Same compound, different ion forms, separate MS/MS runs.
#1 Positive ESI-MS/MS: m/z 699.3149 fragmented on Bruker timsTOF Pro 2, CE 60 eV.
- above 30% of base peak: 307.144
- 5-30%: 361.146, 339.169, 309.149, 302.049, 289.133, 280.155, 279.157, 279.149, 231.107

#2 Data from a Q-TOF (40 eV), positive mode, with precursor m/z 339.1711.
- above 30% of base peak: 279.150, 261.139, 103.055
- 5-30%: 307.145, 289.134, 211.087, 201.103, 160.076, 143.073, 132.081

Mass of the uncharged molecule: 338.1628 from 699.3149 as [2M+Na]+; 338.1638 from 339.1711 as [M+H]+.
Question: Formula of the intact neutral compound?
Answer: C20H22N2O3
Question: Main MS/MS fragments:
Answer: from the [2M+Na]+ precursor, 309.149 C20H21O3+, 307.144 C19H19N2O2+, 289.133 C19H17N2O+, 279.149 C18H19N2O+
Question: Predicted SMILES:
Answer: COC(C)(C(=O)Nc1ccc2c(c1)CCCC(=O)N2)c1ccccc1
